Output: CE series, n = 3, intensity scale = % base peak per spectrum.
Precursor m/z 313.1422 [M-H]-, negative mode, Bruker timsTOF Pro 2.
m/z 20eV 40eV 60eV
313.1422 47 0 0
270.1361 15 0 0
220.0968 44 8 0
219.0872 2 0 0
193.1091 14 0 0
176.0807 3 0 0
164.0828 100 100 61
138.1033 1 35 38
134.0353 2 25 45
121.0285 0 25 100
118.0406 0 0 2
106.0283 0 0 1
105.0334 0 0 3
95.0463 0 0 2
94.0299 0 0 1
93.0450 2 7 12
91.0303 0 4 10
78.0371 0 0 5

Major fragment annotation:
164.0828 C8H10N3O-, 138.1033 C7H12N3-, 134.0353 C6H4N3O-, 93.0450 C5H5N2-
Which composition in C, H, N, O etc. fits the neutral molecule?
C15H18N6O2
Give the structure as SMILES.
CCCCc1cc(NC(=O)Cn2nc3ccccn3c2=O)[nH]n1
